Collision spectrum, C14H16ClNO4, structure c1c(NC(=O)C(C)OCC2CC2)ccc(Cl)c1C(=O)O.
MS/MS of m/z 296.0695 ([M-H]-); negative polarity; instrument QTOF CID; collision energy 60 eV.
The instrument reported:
intense, >30%:
91.018; 93.034; 105.033; 120.081; 121.029; 123.045
